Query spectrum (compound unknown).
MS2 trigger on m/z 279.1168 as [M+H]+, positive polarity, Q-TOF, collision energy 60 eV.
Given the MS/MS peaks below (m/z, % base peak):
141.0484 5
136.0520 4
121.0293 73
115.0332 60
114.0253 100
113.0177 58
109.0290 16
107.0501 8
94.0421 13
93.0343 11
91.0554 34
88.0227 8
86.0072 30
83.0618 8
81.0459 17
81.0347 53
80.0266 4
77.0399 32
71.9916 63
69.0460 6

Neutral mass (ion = [M+H]+): 279.1168 - 1.0073 = 278.1095 Da.
Mass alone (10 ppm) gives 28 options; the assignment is C14H18N2O2S, error +2.2 ppm, RDBE 7.
So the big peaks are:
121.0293 C7H5O2+, loss of C7H14N2S
115.0332 C4H7N2S+, loss of C10H12O2
114.0253 C4H6N2S+, loss of C10H13O2
113.0177 C4H5N2S+, loss of C10H14O2
91.0554 C7H7+, loss of C7H12N2O2S
81.0347 C5H5O+, loss of C9H14N2OS
77.0399 C6H5+, loss of C8H14N2O2S; phenyl
Product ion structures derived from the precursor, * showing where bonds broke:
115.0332 *Sc1nccn1C
114.0253 *Sc1nccn1C
113.0177 *Sc1nccn1C
77.0399 *c1ccccc1*
All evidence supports C14H18N2O2S with the connectivity CCOc1ccccc1OCCSc1nccn1C.
